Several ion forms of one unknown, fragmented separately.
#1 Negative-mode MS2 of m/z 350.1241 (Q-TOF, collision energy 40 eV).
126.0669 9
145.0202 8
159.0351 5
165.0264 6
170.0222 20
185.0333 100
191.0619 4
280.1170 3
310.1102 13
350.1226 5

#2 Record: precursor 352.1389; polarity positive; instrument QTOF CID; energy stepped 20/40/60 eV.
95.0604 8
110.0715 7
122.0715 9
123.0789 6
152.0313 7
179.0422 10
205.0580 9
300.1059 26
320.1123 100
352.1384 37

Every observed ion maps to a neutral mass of 351.1314 from 350.1241 as [M-H]-; 351.1316 from 352.1389 as [M+H]+.
Formula	C16H16F3N5O
Fragments	from the [M-H]- precursor, 310.1102 C16H13FN5O-, 185.0333 C8H4F3N2-, 170.0222 C8H3F3N-, 145.0202 C8H2FN2-, 126.0669 C5H8N3O-
Smiles	c1(C(F)(F)F)ccc(C#N)cc1NC1CCc2nc(COC)nn2C1
Name	3-{[2-(methoxymethyl)-5H,6H,7H,8H-[1,2,4]triazolo[1,5-a]pyridin-6-yl]amino}-4-(trifluoromethyl)benzonitrile
